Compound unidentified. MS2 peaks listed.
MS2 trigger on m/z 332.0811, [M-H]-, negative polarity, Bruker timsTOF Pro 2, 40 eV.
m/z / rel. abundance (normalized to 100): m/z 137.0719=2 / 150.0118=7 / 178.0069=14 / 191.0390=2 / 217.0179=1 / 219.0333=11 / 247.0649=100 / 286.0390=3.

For [M-H]- the neutral molecule weighs 332.0811 + 1.0073 = 333.0884.
74 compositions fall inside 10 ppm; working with C16H16ClN3O3 (+1.1 ppm; RDBE 10).
Interpretation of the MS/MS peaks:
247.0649 C13H12ClN2O-, loss of C3H3NO2
219.0333 C11H8ClN2O-, loss of C5H7NO2
Each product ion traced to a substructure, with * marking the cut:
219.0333 *C(=O)c1cn(-c2ccc(Cl)cc2)nc1C
The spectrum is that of (2R)-1-[1-(4-chlorophenyl)-3-methyl-1H-pyrazole-4-carbonyl]pyrrolidine-2-carboxylic acid, C16H16ClN3O3, SMILES Cc1nn(-c2ccc(Cl)cc2)cc1C(=O)N1CCCC1C(=O)O.
